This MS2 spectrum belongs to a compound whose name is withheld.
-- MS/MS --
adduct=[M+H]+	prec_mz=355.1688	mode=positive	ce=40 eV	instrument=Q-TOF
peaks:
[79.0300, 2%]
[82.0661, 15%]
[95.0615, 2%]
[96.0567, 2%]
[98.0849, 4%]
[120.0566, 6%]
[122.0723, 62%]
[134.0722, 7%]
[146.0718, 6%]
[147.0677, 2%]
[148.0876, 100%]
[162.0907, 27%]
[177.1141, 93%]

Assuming [M+H]+, subtracting the adduct gives 355.1688 - 1.0073 = 354.1615 Da for the neutral.
Taking C18H19FN6O from the 59 candidates at 10 ppm (+3.1 ppm error, RDBE 12).
MS2 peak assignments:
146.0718 C8H8N3+, loss of C10H12FN3O
98.0849 C5H10N2+, loss of C13H10FN4O
82.0661 C5H8N+, loss of C13H12FN5O
The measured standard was 2-(4-{[3-(4-fluoro-3-methylphenyl)-1,2,4-oxadiazol-5-yl]methyl}piperazin-1-yl)pyrazine (C18H19FN6O), SMILES Cc1cc(-c2noc(CN3CCN(c4cnccn4)CC3)n2)ccc1F.
